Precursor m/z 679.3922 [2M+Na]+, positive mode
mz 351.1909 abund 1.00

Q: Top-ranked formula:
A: C17H24N6O
Q: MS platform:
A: Bruker timsTOF Pro 2
Q: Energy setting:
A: 40 eV
Q: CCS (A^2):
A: 259.8
